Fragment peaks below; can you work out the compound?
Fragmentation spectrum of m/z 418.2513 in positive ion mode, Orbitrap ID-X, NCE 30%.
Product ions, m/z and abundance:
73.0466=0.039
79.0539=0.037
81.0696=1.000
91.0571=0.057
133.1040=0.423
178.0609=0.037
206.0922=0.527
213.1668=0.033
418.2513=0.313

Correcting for [M+H]+, the parent compound comes out at 418.2513 - 1.0073 = 417.2440 Da.
Allowing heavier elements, C22H35N3O3Si fits at -1.8 ppm (RDBE 8).
Proposed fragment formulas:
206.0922 C10H12N3O2+, loss of C12H24OSi
133.1040 C6H17OSi+, loss of C16H19N3O2
81.0696 C6H9+, loss of C16H27N3O3Si
79.0539 C6H7+, loss of C16H29N3O3Si
73.0466 C3H9Si+, loss of C19H27N3O3
Identified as CCOC(=O)c1ccc2c(c1)nc(N)n2C1CCC(O[Si](C)(C)C(C)(C)C)CC1 (molecular formula C22H35N3O3Si).
